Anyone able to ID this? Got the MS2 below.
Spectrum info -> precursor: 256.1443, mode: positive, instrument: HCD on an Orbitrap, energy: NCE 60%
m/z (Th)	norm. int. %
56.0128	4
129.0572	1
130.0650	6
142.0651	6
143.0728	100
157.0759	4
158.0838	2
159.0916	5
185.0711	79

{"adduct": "[M+H]+", "fragments": "185.0711 C11H9N2O+; 143.0728 C10H9N+; 142.0651 C10H8N+", "formula": "C15H17N3O", "smiles": "O=C(NCc1ccc2ncccc2c1)NCC1CC1"}
